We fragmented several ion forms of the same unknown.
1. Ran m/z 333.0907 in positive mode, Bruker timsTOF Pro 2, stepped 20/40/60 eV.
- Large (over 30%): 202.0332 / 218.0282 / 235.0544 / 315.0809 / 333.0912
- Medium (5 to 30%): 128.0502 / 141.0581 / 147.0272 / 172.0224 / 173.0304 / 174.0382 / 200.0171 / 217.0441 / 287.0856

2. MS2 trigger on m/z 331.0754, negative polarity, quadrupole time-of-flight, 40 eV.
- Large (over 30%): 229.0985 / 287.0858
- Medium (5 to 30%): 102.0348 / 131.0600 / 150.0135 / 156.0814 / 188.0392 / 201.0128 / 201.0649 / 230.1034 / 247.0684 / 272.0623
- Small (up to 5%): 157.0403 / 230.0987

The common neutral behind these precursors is 332.0834 from 333.0907 as [M+H]+; 332.0827 from 331.0754 as [M-H]-.
Question: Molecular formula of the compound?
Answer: C16H16N2O4S
Question: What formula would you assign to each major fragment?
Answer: from the [M-H]- precursor, 287.0858 C15H15N2O2S-; 272.0623 C14H12N2O2S-; 156.0814 C11H10N-; 102.0348 C7H4N-
Question: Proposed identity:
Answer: 2-(3-{[(oxolan-2-yl)formamido]methyl}phenyl)-1,3-thiazole-4-carboxylic acid
Question: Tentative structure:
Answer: O=C(O)c1csc(-c2cccc(CNC(=O)C3CCCO3)c2)n1
